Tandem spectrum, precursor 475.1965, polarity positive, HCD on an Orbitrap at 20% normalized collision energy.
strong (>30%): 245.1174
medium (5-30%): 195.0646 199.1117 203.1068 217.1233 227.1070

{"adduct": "[M+H]+", "neutral_mass": "474.1890", "candidate_formulas": "C25H30O9 (+0.5 ppm), C23H32F2O6S (+1.0 ppm), C11H27F5N10O3S (-3.4 ppm); 136 CHNOPSFCl formulas within 5 ppm", "formula": "C25H30O9", "precursor_ion": "C25H31O9+", "np_class": "Terpenoids > Sesquiterpenoids > Guaiane sesquiterpenoids", "groups": "ester, lactone, ketone, alcohol", "smiles": "C=C1CC(OC(=O)C(=CCO)COC(=O)C(C)=CCO)C2C(=C)C(=O)OC2C2C(C)C(=O)CC12", "main_family": "Asteraceae"}
